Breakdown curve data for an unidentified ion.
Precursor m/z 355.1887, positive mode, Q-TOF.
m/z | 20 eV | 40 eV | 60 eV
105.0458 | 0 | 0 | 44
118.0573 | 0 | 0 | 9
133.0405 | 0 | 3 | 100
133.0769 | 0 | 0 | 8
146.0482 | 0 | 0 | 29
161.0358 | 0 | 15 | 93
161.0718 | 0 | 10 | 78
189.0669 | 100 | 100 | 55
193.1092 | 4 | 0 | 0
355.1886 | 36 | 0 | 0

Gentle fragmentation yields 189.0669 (C10H9N2O2+) as the main ion, while stronger fragmentation makes 133.0405 (C7H5N2O+) the main ion.
Adduct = [M+H]+
Fragments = 189.0669 C10H9N2O2+; 161.0718 C9H9N2O+; 161.0358 C8H5N2O2+; 133.0405 C7H5N2O+; 105.0458 C6H5N2+
Formula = C18H22N6O2
Name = 1-ethyl-5-[4-(4-methyl-4H-1,2,4-triazol-3-yl)piperidine-1-carbonyl]-2,3-dihydro-1H-1,3-benzodiazol-2-one
Smiles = CCn1c(=O)[nH]c2cc(C(=O)N3CCC(c4nncn4C)CC3)ccc21
